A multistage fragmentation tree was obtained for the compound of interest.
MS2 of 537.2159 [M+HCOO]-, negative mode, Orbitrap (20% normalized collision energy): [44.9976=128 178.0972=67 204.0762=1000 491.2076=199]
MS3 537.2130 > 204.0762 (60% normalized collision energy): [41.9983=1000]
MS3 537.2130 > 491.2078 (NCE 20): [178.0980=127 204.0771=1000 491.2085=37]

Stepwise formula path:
C28H30FN4O6- -(CH2O2)-> C27H28FN4O4-
Q: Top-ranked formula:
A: C27H29FN4O4
Q: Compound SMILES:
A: COc1cc2c(cc1OC)C(c1ccc(F)cc1)N(C(=O)NC(C)C(=O)NCc1ccccn1)CC2
